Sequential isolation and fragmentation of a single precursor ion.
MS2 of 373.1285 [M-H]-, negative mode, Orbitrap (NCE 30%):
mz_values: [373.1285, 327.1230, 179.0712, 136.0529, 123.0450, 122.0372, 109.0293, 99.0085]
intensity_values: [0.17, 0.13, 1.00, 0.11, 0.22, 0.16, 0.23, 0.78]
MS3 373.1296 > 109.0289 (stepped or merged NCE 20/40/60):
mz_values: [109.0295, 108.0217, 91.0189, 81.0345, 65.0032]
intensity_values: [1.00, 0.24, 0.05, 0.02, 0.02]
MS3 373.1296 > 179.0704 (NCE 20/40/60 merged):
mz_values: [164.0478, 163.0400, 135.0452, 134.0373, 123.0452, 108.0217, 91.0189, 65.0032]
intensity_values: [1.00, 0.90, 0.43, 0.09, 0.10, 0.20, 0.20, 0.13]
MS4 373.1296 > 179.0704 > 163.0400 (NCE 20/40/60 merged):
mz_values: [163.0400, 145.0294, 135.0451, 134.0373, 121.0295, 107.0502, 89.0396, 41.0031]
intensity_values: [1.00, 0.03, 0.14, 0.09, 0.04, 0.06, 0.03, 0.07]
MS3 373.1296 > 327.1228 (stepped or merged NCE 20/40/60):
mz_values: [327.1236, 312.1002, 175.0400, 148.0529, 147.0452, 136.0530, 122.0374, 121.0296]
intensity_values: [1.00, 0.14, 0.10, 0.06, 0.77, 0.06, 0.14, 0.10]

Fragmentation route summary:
C20H21O7- -(C14H16O5)-> C6H5O2-
C20H21O7- -(C10H10O4)-> C10H11O3- -(CH4)-> C9H7O3-
C20H21O7- -(CH2O2)-> C19H19O5-
What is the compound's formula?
C20H22O7
Connectivity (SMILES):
COc1cc(CC2COC(=O)C2(O)Cc2ccc(O)c(OC)c2)ccc1O
What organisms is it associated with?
Wikstroemia indica, Trachelospermum axillare, Bupleurum salicifolium and 15 more
